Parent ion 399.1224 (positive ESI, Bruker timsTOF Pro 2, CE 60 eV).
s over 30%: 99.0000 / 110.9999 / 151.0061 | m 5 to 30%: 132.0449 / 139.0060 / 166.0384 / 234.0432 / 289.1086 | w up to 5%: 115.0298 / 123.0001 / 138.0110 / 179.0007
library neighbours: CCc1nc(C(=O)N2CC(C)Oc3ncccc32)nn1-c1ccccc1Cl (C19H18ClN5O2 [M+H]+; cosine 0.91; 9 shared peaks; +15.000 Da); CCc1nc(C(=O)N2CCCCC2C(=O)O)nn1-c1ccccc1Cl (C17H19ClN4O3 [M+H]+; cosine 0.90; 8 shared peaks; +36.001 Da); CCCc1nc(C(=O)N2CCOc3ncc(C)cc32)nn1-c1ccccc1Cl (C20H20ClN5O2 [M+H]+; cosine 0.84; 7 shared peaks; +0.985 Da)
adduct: [M+H]+
neutral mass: 398.1146
formula: C20H19ClN4O3
groups: ester, amide, methoxy, benzene ring, aryl chloride
smiles: CCc1nc(C(=O)Nc2cccc(CC(=O)OC)c2)nn1-c1ccccc1Cl
